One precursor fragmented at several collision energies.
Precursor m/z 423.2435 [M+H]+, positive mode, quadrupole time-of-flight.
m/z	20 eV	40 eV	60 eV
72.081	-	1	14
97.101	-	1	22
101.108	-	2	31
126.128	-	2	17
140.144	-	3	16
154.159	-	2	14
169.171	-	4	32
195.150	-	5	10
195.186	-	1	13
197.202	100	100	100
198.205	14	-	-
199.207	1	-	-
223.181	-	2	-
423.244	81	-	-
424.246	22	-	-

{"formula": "C21H34N4O3S", "smiles": "CC(NC(=O)N1CCCN(CC2CCCCC2)CC1)c1cccc(S(N)(=O)=O)c1", "name": "4-(cyclohexylmethyl)-N-[1-(3-sulfamoylphenyl)ethyl]-1,4-diazepane-1-carboxamide"}
